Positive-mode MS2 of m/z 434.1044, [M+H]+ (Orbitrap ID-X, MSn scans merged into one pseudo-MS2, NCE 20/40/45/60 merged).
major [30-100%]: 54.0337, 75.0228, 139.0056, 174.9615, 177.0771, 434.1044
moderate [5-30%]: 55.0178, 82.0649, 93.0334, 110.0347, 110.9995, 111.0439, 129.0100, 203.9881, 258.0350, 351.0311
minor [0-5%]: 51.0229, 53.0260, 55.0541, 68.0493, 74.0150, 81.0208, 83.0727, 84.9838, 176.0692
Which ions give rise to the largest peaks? 177.0771 C8H9N4O+, 174.9615 C6H4ClO2S+, 75.0228 C6H3+, 55.0178 C3H3O+, 54.0337 C3H4N+. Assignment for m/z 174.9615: C6H4ClO2S+. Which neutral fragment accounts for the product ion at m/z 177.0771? C11H12ClNO2S. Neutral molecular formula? C19H20ClN5O3S. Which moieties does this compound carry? sulfonamide, benzene ring, pyrrolidine, aryl chloride. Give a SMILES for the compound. O=S(=O)(c1ccccc1Cl)N1CCC(COc2ccc3nnc(C4CC4)n3n2)C1.
